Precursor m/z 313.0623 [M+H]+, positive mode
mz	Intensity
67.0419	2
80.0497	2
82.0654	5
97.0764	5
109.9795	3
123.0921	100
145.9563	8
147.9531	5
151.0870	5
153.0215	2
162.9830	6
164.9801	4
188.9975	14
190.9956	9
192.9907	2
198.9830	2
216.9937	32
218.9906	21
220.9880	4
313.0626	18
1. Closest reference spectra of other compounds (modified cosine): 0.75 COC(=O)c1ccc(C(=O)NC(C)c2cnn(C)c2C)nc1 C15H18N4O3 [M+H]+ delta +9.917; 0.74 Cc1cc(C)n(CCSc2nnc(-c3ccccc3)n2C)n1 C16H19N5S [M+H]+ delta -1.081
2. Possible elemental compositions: C13H14Cl2N4O (+1.8 ppm), C13H13ClF4O2 (+3.2 ppm), C16H10ClFN4 (-8.9 ppm); 80 CHNOPSFCl formulas within 10 ppm
3. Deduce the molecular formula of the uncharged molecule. C13H14Cl2N4O
4. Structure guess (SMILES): Cc1cc(C)n(C(C)C(=O)Nc2cc(Cl)c(Cl)cn2)n1
5. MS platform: Bruker timsTOF Pro 2
6. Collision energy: 20/40/60 eV combined
7. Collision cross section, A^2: 171.0
